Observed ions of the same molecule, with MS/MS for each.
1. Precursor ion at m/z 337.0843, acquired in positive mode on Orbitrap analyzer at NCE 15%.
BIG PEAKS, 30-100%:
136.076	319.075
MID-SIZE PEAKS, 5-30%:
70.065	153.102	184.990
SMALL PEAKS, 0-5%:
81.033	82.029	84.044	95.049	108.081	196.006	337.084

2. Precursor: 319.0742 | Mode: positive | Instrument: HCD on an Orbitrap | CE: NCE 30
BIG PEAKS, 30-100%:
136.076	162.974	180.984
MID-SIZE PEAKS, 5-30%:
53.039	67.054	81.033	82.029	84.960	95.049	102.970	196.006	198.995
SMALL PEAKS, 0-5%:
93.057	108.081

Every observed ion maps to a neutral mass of 336.0770 from 337.0843 as [M+H]+, 336.0775 from 319.0742 as [M+H-H2O]+.
{"formula": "C15H16N2O5S", "fragments": "from the [M+H]+ precursor, 319.075 C15H15N2O4S+; 184.990 C7H5O4S+; 153.102 C8H13N2O+; 136.076 C8H10NO+; 70.065 C4H8N+", "smiles": "Cc1cc(C2CCCN2S(=O)(=O)c2ccccc2C(=O)O)on1"}
